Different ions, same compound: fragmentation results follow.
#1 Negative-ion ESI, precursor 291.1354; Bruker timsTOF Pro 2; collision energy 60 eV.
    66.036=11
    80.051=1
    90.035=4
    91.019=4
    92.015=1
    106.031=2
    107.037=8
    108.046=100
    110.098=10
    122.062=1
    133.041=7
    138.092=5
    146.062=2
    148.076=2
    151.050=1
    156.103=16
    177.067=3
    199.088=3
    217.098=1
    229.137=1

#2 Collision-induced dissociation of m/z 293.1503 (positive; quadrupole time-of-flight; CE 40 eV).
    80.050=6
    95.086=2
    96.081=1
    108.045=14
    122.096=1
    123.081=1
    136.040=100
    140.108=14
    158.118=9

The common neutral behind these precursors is 292.1427 from 291.1354 as [M-H]-, 292.1430 from 293.1503 as [M+H]+.
- Composition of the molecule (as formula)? C15H20N2O4
- Label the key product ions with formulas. from the [M+H]+ precursor, 158.118 C8H16NO2+; 140.108 C8H14NO+; 136.040 C7H6NO2+; 108.045 C6H6NO+; 80.050 C5H6N+
- Putative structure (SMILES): Cc1ccc(C(=O)N2CCCCC2CCC(=O)O)c(=O)[nH]1
